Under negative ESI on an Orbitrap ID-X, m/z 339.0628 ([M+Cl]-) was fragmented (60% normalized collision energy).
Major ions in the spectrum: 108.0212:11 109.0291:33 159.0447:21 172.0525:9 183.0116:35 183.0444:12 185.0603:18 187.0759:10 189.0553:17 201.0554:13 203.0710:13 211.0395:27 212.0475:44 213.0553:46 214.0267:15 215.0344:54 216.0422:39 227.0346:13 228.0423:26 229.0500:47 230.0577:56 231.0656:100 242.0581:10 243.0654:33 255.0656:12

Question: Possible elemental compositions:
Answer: C9H21FN2O4S2 (+2.4 ppm), C12H18ClFN4S (+3.0 ppm), C16H16O6 (-4.2 ppm); 28 CHNOPSFCl formulas within 5 ppm
Question: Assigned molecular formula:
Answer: C16H16O6
Question: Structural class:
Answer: Organooxygen compounds / Ethers
Question: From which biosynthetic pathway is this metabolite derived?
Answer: Shikimates and Phenylpropanoids; Isoflavonoids
Question: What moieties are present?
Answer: phenol, alcohol, benzene ring
Question: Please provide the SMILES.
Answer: OCC1(O)COc2cc(O)ccc2-c2cc(O)c(O)cc2C1
Question: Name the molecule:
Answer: (R)-7-(Hydroxymethyl)-7,8-dihydro-6H-dibenzo[b,d]oxocine-3,7,10,11-tetraol
